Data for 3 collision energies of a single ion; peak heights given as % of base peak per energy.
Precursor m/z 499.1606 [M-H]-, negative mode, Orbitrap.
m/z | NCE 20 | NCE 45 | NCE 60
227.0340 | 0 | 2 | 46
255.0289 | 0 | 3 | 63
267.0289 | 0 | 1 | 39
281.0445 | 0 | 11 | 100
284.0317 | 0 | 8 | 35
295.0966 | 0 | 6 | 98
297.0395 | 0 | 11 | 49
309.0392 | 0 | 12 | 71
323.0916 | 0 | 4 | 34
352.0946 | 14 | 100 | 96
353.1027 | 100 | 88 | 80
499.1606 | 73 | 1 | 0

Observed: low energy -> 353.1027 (C20H17O6-) base peak; high energy -> 281.0445 (C16H9O5-) base peak.
Fragmentation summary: 353.1027 C20H17O6-; 352.0946 C20H16O6-; 323.0916 C19H15O5-; 309.0392 C17H9O6-; 297.0395 C16H9O6-; 295.0966 C18H15O4-; 284.0317 C15H8O6-; 281.0445 C16H9O5-. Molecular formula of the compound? C26H28O10. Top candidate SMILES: CC(C)=CCc1c(O)cc(O)c2c(=O)c(OC3OC(C)C(O)C(O)C3O)c(-c3ccc(O)cc3)oc12. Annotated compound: Baohuoside II. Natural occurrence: Epimedium sagittatum, Epimedium wushanense, Epimedium pubescens and 4 more.
